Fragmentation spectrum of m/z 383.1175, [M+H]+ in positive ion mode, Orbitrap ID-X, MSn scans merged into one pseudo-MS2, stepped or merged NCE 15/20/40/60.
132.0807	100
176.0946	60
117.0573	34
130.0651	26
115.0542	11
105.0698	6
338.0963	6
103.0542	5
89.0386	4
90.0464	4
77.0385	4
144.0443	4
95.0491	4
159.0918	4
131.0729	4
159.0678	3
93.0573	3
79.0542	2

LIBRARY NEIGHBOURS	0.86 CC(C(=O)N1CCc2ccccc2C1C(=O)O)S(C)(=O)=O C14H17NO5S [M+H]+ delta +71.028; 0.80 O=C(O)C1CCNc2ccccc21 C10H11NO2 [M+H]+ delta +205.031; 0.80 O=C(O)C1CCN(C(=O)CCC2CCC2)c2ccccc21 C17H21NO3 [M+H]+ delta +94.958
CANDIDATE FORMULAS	C19H18N4O3S (+0.7 ppm), C14H21F3N4OS2 (-1.7 ppm), C12H24F2O9S (-1.8 ppm), C16H24F2O4S2 (+4.8 ppm); 75 CHNOPSFCl formulas within 5 ppm
FORMULA	C19H18N4O3S
SMILES	NC(=O)C1CCN(S(=O)(=O)c2cnn(-c3ccccc3)c2)c2ccccc21
